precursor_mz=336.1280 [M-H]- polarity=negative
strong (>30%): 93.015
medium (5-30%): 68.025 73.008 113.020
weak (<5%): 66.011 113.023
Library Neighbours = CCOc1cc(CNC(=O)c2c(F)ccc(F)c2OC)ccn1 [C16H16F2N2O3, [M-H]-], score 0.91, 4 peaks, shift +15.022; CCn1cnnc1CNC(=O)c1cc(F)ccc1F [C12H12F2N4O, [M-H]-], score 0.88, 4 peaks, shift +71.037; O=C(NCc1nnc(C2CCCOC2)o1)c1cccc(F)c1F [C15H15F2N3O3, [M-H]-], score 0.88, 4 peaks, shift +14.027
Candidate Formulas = C15H17F2N5O2 (+0.7 ppm), C12H18F3N5O3 (-2.7 ppm), C8H22F3N7S2 (+6.7 ppm); 50 CHNOPSFCl formulas within 10 ppm
Formula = C15H17F2N5O2
Fragments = 113.020 C6H3F2-, 93.015 C6H2F-, 68.025 C2H2N3-
Groups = amide, benzene ring, aryl fluoride
Smiles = O=C(CCCn1cncn1)NCCNC(=O)c1ccc(F)cc1F
Instrument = Bruker timsTOF Pro 2
Collision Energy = 60 eV
Ccs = 174.9
